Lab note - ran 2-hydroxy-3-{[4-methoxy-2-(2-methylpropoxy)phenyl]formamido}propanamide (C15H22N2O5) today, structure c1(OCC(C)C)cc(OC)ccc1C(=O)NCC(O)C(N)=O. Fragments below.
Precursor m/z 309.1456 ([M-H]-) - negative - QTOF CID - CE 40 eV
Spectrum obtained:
208.0615 37.4
193.0383 3.5
192.0659 3.0
192.0299 2.9
191.0718 2.8
190.0513 19.1
180.0672 4.9
175.0275 100.0
166.0511 6.9
165.0429 6.8
162.0559 20.2
147.0329 77.4
146.0247 38.5
136.0170 5.5
135.0089 15.2
123.0452 21.1
121.0300 2.8
109.0288 2.7
108.0212 10.8
84.0089 10.6
